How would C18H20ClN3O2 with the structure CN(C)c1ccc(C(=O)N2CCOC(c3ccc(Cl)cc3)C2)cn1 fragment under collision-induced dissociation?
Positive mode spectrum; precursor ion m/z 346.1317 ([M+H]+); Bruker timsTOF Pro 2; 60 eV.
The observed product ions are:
78.034 0.22 (C5H4N+)
80.050 0.37 (C5H6N+)
82.066 0.09
92.050 0.04 (C6H6N+)
94.066 0.10
106.030 0.12 (C6H4NO+)
106.053 0.03 (C6H6N2+)
107.061 0.19 (C6H7N2+)
108.045 0.12 (C6H6NO+)
108.082 0.04
120.069 0.03 (C7H8N2+)
121.077 0.35 (C7H9N2+)
122.084 0.20 (C7H10N2+)
123.092 0.11 (C7H11N2+)
124.076 0.05
125.015 0.03 (C7H6Cl+)
135.056 1.00 (C7H7N2O+)
149.072 0.09
151.087 0.28 (C8H11N2O+)
178.098 0.05 (C9H12N3O+)
CCS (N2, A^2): 182.1
